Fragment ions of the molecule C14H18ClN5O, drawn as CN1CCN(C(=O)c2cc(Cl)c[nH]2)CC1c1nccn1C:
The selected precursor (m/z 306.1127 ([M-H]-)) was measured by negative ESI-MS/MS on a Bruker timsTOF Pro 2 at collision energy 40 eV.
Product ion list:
[306.115,124] "C14H17ClN5O-"
[224.061,37] "C10H11ClN3O-"
[224.058,28]
[209.038,78] "C9H8ClN3O-"
[209.032,22]
[169.018,254] "C7H6ClN2O-"
[143.001,98] "C5H4ClN2O-"
[136.088,27] "C7H10N3-"
[134.073,173] "C7H8N3-"
[126.983,110]
[99.996,999] "C4H3ClN-"
[98.988,91] "C4H2ClN-"
[93.047,41]
Collision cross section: 171.0
